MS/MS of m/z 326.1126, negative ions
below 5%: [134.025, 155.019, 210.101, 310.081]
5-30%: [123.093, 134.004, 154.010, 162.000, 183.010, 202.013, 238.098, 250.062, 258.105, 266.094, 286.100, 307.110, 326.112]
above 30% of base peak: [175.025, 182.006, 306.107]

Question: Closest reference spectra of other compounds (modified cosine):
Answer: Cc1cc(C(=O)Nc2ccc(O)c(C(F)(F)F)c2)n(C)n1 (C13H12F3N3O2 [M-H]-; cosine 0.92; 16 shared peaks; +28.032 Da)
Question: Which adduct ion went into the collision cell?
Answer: [M-H]-
Question: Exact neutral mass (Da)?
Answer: 327.1195
Question: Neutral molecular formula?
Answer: C15H16F3N3O2
Question: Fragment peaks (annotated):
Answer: 306.107 C15H14F2N3O2-, 286.100 C15H13FN3O2-, 266.094 C15H12N3O2-, 258.105 C14H13FN3O-, 202.013 C8H3F3NO2-, 182.006 C8H2F2NO2-, 175.025 C7H4F3NO-, 162.000 C8HFNO2-
Question: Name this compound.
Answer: N-[4-hydroxy-3-(trifluoromethyl)phenyl]-1-methyl-3-(propan-2-yl)-1H-pyrazole-5-carboxamide
Question: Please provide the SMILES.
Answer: CC(C)c1cc(C(=O)Nc2ccc(O)c(C(F)(F)F)c2)n(C)n1
Question: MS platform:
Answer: Bruker timsTOF Pro 2
Question: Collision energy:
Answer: 40 eV
Question: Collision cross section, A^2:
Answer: 172.5
